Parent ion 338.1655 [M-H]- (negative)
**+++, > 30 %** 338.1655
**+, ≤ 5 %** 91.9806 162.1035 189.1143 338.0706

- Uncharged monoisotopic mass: 339.1729
- From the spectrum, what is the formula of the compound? C15H25N5O2S
- formula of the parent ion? C15H24N5O2S-
- Instrument: Orbitrap ID-X
- Which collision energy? 20% (normalized)
